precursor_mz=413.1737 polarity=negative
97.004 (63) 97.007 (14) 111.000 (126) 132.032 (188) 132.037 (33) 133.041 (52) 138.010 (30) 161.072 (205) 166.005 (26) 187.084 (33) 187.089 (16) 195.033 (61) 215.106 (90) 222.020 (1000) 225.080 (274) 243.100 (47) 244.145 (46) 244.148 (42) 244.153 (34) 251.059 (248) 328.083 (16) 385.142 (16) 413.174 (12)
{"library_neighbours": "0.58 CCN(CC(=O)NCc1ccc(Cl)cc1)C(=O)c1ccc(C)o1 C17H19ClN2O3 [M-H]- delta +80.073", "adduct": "[M-H]-", "formula": "C22H27ClN4O2", "precursor_ion": "C22H26ClN4O2-", "fragments": "251.059 C12H12ClN2O2-; 225.080 C11H14ClN2O-; 222.020 C10H7ClN2O2-; 161.072 C9H9N2O-; 111.000 C6H4Cl-", "groups": "amide; benzene ring; pyridine; piperidine; aryl chloride", "smiles": "c1(Cl)ccc(CNC(=O)CN(CC)C(=O)c2cccnc2N2CCCCC2)cc1", "instrument": "Bruker timsTOF Pro 2", "collision_energy": "40 eV", "ccs": "204.2"}
